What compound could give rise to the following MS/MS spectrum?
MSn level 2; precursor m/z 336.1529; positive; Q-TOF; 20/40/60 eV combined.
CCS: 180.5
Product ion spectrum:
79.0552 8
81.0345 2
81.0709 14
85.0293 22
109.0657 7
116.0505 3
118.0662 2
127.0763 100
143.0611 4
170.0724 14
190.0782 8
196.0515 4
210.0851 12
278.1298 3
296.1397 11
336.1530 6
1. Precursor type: [M+H]+
2. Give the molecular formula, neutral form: C17H19F2N3O2
3. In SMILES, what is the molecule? FC(F)c1c(NC(=O)CCC2CCCO2)cnn1-c1ccccc1
